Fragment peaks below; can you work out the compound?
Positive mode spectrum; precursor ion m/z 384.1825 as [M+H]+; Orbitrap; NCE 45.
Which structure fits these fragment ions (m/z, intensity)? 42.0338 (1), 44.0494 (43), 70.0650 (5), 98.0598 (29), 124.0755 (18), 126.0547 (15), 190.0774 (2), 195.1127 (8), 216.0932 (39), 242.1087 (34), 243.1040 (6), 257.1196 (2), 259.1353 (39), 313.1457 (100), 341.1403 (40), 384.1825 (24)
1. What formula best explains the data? C20H22FN5O2
2. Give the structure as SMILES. CN1CC(C(=O)N2CCN(c3ncnc(-c4ccccc4)c3F)CC2)CC1=O
